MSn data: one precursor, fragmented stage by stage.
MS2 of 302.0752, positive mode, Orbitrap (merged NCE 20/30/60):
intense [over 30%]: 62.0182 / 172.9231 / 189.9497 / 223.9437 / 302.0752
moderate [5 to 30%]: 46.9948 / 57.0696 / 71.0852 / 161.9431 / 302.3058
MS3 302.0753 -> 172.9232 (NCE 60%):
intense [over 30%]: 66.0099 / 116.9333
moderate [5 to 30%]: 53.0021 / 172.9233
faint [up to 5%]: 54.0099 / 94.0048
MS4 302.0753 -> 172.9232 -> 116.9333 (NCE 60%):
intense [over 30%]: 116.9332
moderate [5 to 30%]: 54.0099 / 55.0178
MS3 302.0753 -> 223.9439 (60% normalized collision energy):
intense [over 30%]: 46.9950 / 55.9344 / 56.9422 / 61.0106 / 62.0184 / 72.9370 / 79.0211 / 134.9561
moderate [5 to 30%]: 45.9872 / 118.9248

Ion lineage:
C13H21BrNO2+ -(C8H19N)-> C5H2BrO2+ -(C2O2)-> C3H2Br+
Adduct: [M+H]+
Formula: C13H20BrNO2
Smiles: CC(C)CCCC(C)NC(=O)c1ccc(Br)o1
Name: 5-bromo-N-(6-methylheptan-2-yl)furan-2-carboxamide
